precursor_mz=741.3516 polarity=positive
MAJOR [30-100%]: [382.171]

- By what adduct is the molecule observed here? [2M+Na]+
- What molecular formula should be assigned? C20H23F2N3O
- What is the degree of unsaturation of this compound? 10
- MS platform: Bruker timsTOF Pro 2
- Which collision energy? 40 eV
- Collision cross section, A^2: 252.6
